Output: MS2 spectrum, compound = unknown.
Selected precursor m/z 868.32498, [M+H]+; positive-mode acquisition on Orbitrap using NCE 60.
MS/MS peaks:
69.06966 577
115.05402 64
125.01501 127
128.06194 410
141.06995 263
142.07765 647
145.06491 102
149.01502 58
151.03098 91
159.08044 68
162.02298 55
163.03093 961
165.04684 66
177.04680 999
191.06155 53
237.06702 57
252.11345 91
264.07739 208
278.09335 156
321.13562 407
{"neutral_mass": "867.3181", "precursor_ion": "C45H51ClN7O7S+", "formula": "C45H50ClN7O7S", "class": "Piperazines", "smiles": "CC1(C)CCC(CN2CCN(c3ccc(C(=O)NS(=O)(=O)c4ccc(NCC5CCOCC5)c([N+](=O)[O-])c4)c(Oc4cnc5[nH]ccc5c4)c3)CC2)=C(c2ccc(Cl)cc2)C1", "name": "Venetoclax"}
